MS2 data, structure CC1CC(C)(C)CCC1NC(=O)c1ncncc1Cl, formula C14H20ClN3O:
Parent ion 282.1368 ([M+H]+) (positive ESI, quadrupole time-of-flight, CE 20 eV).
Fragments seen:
69.071	84
83.086	74
112.991	24
125.133	122
140.985	77
158.012	999
282.137	152
